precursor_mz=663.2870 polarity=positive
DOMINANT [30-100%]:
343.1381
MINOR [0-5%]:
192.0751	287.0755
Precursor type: [2M+Na]+
What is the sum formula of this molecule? C15H20N4O4
Assign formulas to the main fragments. 343.1381 C15H20N4NaO4+; 287.0755 C11H12N4NaO4+
Top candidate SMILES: CCC(C)c1cc(C(=O)N2CCOCC2c2nnc(C)o2)on1
MS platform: Bruker timsTOF Pro 2
Collision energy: stepped 20/40/60 eV
Collision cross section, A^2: 249.6
